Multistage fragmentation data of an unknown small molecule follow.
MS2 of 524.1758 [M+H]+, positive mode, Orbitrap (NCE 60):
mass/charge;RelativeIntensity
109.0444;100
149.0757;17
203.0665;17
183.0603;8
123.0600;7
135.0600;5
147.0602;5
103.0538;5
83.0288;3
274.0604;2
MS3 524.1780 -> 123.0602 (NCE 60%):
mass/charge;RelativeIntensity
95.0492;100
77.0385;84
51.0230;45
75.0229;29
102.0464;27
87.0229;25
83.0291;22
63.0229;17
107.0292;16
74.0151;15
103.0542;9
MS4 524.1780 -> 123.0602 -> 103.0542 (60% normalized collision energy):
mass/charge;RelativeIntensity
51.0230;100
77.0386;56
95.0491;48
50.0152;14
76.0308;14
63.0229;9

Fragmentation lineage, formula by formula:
C28H28ClF5NO+ -(C20H20ClF4NO)-> C8H8F+ -(FH)-> C8H7+
Provide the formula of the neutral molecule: C28H27ClF5NO
Any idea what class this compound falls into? Benzene and substituted derivatives / Diphenylmethanes
Name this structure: Penfluridol
SMILES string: OC1(c2ccc(Cl)c(C(F)(F)F)c2)CCN(CCCC(c2ccc(F)cc2)c2ccc(F)cc2)CC1
